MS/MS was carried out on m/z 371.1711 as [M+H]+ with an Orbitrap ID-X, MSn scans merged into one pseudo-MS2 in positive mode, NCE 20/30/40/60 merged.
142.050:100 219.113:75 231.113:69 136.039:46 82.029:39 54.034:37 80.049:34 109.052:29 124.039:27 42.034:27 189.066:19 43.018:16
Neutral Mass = 370.1641
Formula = C19H22N4O4
Fragments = 231.113 C13H15N2O2+, 219.113 C12H15N2O2+, 136.039 C7H6NO2+, 124.039 C6H6NO2+, 109.052 C6H7NO+, 82.029 C4H4NO+, 80.049 C5H6N+, 54.034 C3H4N+
Smiles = Cc1nc(C(=O)N2CC3(CCN(C(=O)c4ccn(C)c(=O)c4)C3)C2)c(C)o1
